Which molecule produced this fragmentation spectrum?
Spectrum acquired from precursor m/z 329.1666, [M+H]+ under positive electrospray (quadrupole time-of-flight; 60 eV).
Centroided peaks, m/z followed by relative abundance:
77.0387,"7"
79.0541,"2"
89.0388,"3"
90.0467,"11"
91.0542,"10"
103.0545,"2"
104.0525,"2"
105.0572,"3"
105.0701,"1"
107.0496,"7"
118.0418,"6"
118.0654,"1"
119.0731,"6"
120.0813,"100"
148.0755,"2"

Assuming [M+H]+, subtracting the adduct gives 329.1666 - 1.0073 = 328.1593 Da for the neutral.
Mass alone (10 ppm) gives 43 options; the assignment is C19H21FN2O2, error +1.9 ppm, RDBE 10.
Annotated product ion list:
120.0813 C8H10N+, loss of C11H12FNO2
107.0496 C7H7O+, loss of C12H15FN2O
91.0542 C7H7+, loss of C12H15FN2O2; benzyl/tropylium
90.0467 C7H6+, loss of C12H16FN2O2
77.0387 C6H5+, loss of C13H17FN2O2; phenyl
Q: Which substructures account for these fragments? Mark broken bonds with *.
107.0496 *C(=O)c1ccc(*)cc1
91.0542 *Cc1ccc(*)cc1
90.0467 *Cc1ccc(*)cc1
Structure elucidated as CNC(=O)c1ccc(CN2CCC(Oc3ccc(F)cc3)C2)cc1; its formula is C19H21FN2O2.
